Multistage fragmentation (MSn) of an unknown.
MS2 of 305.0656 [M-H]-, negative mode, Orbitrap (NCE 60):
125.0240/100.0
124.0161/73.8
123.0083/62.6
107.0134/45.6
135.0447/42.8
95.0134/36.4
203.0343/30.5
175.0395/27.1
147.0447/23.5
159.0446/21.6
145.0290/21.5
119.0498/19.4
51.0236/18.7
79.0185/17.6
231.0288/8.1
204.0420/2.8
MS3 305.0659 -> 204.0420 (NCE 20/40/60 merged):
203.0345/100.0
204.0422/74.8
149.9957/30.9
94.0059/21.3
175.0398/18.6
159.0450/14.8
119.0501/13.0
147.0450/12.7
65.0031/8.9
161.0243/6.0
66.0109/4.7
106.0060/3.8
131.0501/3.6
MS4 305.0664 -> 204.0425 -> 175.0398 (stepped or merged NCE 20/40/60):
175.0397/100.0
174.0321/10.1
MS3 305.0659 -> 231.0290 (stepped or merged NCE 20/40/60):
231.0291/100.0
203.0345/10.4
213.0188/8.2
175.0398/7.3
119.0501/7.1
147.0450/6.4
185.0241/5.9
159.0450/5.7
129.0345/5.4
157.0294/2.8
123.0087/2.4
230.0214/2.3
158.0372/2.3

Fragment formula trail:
C15H13O7- -(C4H5O3)-> C11H8O4- -(CHO)-> C10H7O3-
C15H13O7- -(C3H6O2)-> C12H7O5-
Q: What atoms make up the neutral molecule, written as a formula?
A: C15H14O7
Q: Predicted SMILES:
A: Oc1c(O)ccc(C(=O)Cc2ccc(C(=O)OCC)o2)c1O
